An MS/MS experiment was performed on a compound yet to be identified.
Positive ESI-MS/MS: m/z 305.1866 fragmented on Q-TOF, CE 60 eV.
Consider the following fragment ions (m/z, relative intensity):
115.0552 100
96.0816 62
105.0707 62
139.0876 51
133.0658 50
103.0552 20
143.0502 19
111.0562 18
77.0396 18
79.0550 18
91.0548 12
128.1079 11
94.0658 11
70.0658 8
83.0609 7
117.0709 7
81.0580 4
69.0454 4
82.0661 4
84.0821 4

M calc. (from [M+H]+): 305.1866 - 1.0073 = 304.1793 Da
15 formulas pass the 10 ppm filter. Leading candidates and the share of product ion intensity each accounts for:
C10H24N8OS -0.2 ppm, 56%
C17H24N2O3 +2.1 ppm, 96%
C11H25N6O2P +5.5 ppm, 59%
C15H21FN6 -6.1 ppm, 65%
Peak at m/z 139.0876: consistent with C7H11N2O+ from C17H24N2O3, impossible for C15H21FN6.
The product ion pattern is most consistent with C17H24N2O3 (mass error +2.1 ppm, RDBE 7).
Annotated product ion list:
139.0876 C7H11N2O+, loss of C10H14O2
133.0658 C9H9O+, loss of C8H16N2O2
115.0552 C9H7+, loss of C8H18N2O3
105.0707 C8H9+, loss of C9H16N2O3
96.0816 C6H10N+, loss of C11H15NO3
Rough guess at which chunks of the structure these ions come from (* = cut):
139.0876 *CCN1CCC(NC(*)=O)C1
133.0658 *C1(O)Cc2ccccc2C1
115.0552 *C1(*)Cc2ccccc2C1
105.0707 *Cc1ccccc1C*
Confirmed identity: 2-hydroxy-N-[1-(2-methoxyethyl)pyrrolidin-3-yl]-2,3-dihydro-1H-indene-2-carboxamide, C17H24N2O3, COCCN1CCC(NC(=O)C2(O)Cc3ccccc3C2)C1
